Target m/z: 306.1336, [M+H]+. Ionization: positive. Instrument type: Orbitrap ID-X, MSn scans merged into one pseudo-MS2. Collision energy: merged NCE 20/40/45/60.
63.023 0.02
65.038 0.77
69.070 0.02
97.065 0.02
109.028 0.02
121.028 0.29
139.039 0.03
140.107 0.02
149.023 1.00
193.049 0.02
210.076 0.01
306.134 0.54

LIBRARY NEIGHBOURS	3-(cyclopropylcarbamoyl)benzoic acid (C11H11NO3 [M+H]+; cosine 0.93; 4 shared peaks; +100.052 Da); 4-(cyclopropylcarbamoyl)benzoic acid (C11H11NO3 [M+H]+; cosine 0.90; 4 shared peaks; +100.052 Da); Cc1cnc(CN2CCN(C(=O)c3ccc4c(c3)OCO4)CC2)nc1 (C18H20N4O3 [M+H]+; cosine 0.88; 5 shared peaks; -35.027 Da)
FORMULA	C16H19NO5
GROUPS	amide, benzene ring, morpholine
SMILES	O=C(c1ccc2c(c1)OCO2)N1CCOC2(CCOCC2)C1
